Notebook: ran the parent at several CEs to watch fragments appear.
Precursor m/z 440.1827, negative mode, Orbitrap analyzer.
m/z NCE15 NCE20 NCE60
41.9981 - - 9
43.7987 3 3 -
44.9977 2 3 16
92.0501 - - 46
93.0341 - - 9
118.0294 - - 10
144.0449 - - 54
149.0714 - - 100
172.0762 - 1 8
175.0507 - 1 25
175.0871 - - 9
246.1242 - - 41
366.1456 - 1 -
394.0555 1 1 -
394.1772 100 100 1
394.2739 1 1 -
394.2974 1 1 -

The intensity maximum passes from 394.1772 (C22H24N3O4-) at low energy to 149.0714 (C8H9N2O-) at high energy.
- Which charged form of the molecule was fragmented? [M+HCOO]-
- Fragmentation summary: 394.1772 C22H24N3O4-, 246.1242 C13H16N3O2-, 175.0507 C9H7N2O2-, 149.0714 C8H9N2O-, 144.0449 C9H6NO-, 118.0294 C7H4NO-, 92.0501 C6H6N-
- Predicted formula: C22H25N3O4
- Suggested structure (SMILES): CCOc1ccccc1C(=O)N1CCCC1C(=O)Nc1cccc(C(=O)NC)c1
